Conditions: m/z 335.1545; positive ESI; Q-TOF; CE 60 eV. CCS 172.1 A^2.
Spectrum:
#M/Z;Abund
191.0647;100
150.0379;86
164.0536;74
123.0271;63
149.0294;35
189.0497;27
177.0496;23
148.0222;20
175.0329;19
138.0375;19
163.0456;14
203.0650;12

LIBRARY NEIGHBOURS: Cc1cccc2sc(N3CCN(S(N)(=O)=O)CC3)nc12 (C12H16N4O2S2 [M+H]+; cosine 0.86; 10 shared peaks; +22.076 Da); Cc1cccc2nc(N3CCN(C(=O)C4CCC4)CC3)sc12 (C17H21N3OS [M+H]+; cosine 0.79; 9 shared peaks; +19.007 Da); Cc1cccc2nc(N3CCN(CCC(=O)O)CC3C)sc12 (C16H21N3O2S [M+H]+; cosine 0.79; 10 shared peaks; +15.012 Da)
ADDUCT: [M+H]+
FORMULA: C16H22N4O2S
SMILES: c1ccc2sc(N3CCOC(CN(C)CC(N)=O)C3)nc2c1C
